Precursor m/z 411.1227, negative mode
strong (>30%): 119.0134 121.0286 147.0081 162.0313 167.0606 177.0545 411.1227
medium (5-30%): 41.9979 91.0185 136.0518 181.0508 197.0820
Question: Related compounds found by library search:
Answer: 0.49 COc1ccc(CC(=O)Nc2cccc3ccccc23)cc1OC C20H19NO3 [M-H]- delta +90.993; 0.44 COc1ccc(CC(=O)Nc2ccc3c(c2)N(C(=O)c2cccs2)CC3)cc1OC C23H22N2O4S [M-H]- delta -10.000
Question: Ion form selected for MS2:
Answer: [M-H]-
Question: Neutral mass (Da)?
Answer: 412.1302
Question: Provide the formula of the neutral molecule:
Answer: C21H21ClN4O3
Question: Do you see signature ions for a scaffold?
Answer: 41.9979 = cyanate
Question: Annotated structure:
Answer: COc1ccc(CC(=O)NN=Cc2c(C)nn(-c3ccccc3)c2Cl)cc1OC
Question: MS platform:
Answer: Orbitrap ID-X, MSn scans merged into one pseudo-MS2
Question: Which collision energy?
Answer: NCE 20/30/40/60 merged
